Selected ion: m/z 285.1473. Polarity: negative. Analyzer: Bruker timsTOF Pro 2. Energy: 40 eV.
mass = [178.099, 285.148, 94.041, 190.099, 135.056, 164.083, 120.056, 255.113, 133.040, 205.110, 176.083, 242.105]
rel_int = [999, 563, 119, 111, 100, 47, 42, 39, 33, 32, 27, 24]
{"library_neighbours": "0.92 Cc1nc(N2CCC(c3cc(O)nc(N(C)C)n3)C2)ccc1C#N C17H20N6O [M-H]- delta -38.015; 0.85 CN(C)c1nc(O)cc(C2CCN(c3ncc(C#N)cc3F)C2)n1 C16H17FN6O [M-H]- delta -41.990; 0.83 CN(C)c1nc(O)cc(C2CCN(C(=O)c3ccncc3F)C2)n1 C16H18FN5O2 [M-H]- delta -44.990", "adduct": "[M-H]-", "candidate_formulas": "C14H18N6O (+1.3 ppm), C10H23FN2O6 (+2.0 ppm), C14H26N2S2 (+2.9 ppm), C16H24F2S (-7.3 ppm); 19 CHNOPSFCl formulas within 10 ppm", "formula": "C14H18N6O", "groups": "pyrrolidine; pyrimidine", "smiles": "CN(C)c1nc(O)cc(C2CCN(c3cnccn3)C2)n1"}
